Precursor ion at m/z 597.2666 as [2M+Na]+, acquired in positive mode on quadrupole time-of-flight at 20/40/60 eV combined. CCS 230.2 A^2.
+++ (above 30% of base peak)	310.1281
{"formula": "C14H17N5O2", "rdbe": "9"}
